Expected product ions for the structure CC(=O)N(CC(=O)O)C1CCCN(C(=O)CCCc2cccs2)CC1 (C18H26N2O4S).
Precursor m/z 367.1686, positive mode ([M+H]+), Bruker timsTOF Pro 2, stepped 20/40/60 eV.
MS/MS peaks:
MAJOR, 30-100%: 97.011 / 98.097 / 153.038 / 215.140 / 250.127 / 325.158 / 367.170 | MODERATE, 5-30%: 111.027 / 125.042 / 135.027 / 279.152 | MINOR, 0-5%: 81.070 / 91.055 / 96.081 / 349.158
